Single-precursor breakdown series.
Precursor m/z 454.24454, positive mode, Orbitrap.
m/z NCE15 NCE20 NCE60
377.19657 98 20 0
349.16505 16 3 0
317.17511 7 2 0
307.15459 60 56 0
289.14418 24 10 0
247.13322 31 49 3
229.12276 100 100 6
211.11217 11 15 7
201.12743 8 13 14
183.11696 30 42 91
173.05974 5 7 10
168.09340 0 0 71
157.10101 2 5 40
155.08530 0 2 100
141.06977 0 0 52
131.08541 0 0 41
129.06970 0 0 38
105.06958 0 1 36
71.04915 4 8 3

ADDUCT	[M+NH4]+
FRAGMENTS	377.19657 C21H29O6+, 349.16505 C19H25O6+, 307.15459 C17H23O5+, 289.14418 C17H21O4+, 247.13322 C15H19O3+, 229.12276 C15H17O2+, 173.05974 C11H9O2+, 157.10101 C12H13+
FORMULA	C23H32O8
NP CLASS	Terpenoids; Sesquiterpenoids
SMILES	C1(=C)C(=O)OC2CC(COC(=O)C(C)C)=C(C(C)CCCOC(C)=O)C(OC(C)=O)C12
